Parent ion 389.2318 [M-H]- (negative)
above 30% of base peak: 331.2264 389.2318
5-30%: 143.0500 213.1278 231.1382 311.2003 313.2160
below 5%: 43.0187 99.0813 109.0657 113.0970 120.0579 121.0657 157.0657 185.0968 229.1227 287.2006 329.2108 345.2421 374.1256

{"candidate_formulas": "C24H35FOS (-0.5 ppm), C21H33F3O3 (+2.3 ppm), C23H34O5 (-4.0 ppm); 21 CHNOPSFCl formulas within 5 ppm", "formula": "C23H34O5", "fragments": "331.2264 C21H31O3-; 313.2160 C21H29O2-; 213.1278 C15H17O-", "smiles": "CCCCCC(O)CCC1C(O)CC2Cc3c(cccc3OCC(=O)O)CC21", "name": "Treprostinil", "instrument": "Orbitrap ID-X", "collision_energy": "stepped or merged NCE 20/45/60"}
